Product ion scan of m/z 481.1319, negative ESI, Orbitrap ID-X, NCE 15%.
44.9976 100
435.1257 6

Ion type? [M+HCOO]-
Formula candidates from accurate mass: C11H27ClFN8O3PS (0.0 ppm), C20H25ClN4O3S (+0.2 ppm), C10H23ClF2N10O3S (+1.2 ppm), C16H18F2N10OS (-3.9 ppm), C16H33ClO7S2 (-4.4 ppm); 130 CHNOPSFCl formulas within 5 ppm
Best-fit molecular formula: C20H25ClN4O3S
Losses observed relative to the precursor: CH2O2 (formic acid from the adduct) to 435.1257
Molecular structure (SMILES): C1(C(=O)NCc2nc3c(n2CC)CN(S(=O)(=O)c2ccc(Cl)cc2)CC3)CCC1
